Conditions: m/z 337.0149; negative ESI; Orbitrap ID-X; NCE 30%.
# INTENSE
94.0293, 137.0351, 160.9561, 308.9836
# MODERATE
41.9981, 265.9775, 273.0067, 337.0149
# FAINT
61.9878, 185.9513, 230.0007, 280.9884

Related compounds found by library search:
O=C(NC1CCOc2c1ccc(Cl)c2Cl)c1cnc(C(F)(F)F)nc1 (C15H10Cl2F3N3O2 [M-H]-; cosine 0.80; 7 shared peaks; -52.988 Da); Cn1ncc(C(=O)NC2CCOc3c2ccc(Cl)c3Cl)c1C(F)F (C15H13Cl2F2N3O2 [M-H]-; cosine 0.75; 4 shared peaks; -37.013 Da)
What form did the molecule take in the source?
[M-H]-
Candidate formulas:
C22H10S2 (-0.6 ppm), C15H12Cl2N2O3 (-1.0 ppm), C13H8ClFN4O4 (+1.1 ppm), C8H11ClF4N4O2S (-1.7 ppm); 65 CHNOPSFCl formulas within 5 ppm
Candidate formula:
C15H12Cl2N2O3
Can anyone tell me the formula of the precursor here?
C15H11Cl2N2O3-
Peak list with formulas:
308.9836 C13H7Cl2N2O3-; 280.9884 C12H7Cl2N2O2-; 273.0067 C13H6ClN2O3-; 185.9513 C7H2Cl2NO-; 160.9561 C6H3Cl2O-; 137.0351 C6H5N2O2-; 94.0293 C5H4NO-; 41.9981 CNO-
Identify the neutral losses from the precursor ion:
C2H4 (ethylene) to 308.9836
Predicted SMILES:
O=C(NC1CCOc2c1ccc(Cl)c2Cl)c1cccc(=O)[nH]1
Name:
N-(7,8-dichloro-3,4-dihydro-2H-1-benzopyran-4-yl)-6-oxo-1,6-dihydropyridine-2-carboxamide
